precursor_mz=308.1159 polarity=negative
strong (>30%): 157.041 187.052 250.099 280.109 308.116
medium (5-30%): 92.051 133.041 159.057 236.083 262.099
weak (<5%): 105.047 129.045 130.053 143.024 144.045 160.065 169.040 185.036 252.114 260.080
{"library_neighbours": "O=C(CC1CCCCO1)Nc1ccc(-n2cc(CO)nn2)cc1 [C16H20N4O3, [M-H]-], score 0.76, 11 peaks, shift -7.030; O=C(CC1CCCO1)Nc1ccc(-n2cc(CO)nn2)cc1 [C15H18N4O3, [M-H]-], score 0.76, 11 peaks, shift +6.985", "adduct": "[M-H]-", "neutral_mass": "309.1226", "formula": "C16H15N5O2", "precursor_ion": "C16H14N5O2-", "groups": "amide; alcohol; benzene ring; pyridine", "smiles": "Cc1cncc(C(=O)Nc2ccc(-n3cc(CO)nn3)cc2)c1", "instrument": "Bruker timsTOF Pro 2", "collision_energy": "stepped 20/40/60 eV", "ccs": "181.4"}
